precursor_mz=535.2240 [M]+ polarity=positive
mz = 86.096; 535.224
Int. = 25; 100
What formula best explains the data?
C33H31N2O5+
Composition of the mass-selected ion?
C33H31N2O5+
Structural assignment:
O=C(O)c1ccc(C(=O)O)c(C2=c3cc4c5c(c3Oc3c2cc2c6c3CCCN6CCC2)CCC[N+]=5CCC4)c1
Instrument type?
Orbitrap ID-X
Which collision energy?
NCE 20
